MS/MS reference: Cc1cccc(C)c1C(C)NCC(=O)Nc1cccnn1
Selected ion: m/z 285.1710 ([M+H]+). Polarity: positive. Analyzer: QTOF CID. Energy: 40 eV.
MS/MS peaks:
# m/e|RA
78.035|0.256
93.072|0.291
96.057|0.247
98.037|0.038
105.071|1.000
108.057|0.205
131.088|0.401
133.102|0.776
